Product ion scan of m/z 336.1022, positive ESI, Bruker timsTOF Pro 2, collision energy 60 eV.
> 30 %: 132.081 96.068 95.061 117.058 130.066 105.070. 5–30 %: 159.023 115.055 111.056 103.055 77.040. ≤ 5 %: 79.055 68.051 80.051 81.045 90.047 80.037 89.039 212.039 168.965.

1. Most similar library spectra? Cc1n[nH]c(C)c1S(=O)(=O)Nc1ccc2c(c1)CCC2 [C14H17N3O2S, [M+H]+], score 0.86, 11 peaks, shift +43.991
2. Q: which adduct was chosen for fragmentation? [M+H]+
3. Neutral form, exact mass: 335.0940
4. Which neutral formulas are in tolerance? C23H13NO2 (+0.9 ppm), C15H17N3O4S (+2.8 ppm), C11H17N3O9 (-4.6 ppm); 78 CHNOPSFCl formulas within 10 ppm
5. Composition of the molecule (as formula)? C15H17N3O4S
6. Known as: 2-[(1,5-dimethyl-1H-pyrazol-4-yl)sulfonyl]-1,2,3,4-tetrahydroisoquinoline-1-carboxylic acid
7. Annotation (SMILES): Cc1c(S(=O)(=O)N2CCc3ccccc3C2C(=O)O)cnn1C
